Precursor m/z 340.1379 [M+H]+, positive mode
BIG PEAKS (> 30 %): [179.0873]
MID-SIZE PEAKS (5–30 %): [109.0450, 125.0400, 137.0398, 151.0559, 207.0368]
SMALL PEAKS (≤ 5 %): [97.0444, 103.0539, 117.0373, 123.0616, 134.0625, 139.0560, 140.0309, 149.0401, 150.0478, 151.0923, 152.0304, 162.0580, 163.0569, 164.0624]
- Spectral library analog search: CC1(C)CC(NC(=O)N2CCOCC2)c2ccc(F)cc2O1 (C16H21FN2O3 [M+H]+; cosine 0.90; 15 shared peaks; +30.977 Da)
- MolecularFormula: C17H22FNO3S
- Identify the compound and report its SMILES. S1CCC(O)(C(=O)NC2CC(C)(C)Oc3cc(F)ccc32)CC1
- Instrument: Bruker timsTOF Pro 2
- Collision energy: 20/40/60 eV combined
- CCS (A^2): 180.4
